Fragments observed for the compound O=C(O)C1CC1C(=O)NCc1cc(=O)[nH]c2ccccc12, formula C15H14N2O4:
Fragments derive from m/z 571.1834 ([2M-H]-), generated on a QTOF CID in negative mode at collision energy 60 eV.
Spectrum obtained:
high [>30%]: 144.046 173.073 241.098 | mid [5-30%]: 171.057 198.093 199.051 214.087 223.088 285.088 | low [<5%]: 183.056
